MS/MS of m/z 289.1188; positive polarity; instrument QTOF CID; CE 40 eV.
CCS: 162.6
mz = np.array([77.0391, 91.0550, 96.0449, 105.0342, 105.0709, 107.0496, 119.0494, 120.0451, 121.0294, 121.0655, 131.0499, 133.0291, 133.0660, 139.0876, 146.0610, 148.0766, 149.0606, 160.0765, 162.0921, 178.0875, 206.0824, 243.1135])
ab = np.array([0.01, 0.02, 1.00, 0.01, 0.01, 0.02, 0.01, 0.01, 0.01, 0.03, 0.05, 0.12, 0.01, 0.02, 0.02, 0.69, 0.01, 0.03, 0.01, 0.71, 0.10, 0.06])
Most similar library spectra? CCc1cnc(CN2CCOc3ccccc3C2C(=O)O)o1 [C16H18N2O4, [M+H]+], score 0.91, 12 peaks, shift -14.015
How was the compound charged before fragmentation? [M+H]+
Proposed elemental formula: C15H16N2O4
Exercise: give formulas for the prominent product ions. 206.0824 C11H12NO3+; 178.0875 C10H12NO2+; 148.0766 C9H10NO+; 133.0291 C8H5O2+; 96.0449 C5H6NO+
IHD? 9
Structure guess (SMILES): Cc1cnc(CN2CCOc3ccccc3C2C(=O)O)o1
